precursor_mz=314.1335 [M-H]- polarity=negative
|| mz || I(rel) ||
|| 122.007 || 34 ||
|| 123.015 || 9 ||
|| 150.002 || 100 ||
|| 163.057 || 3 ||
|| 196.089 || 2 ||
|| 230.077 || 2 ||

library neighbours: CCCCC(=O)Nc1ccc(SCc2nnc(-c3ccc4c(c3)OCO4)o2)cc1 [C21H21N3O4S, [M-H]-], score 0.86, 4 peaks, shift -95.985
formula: C17H21N3OS
precursor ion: C17H20N3OS-
fragments: 150.002 C7H4NOS-; 123.015 C6H5NS-; 122.007 C6H4NS-
smiles: CCC(C)C(=O)Nc1ccc(Sc2nc(C)cc(C)n2)cc1
instrument: Bruker timsTOF Pro 2
collision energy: 60 eV
ccs: 187.4
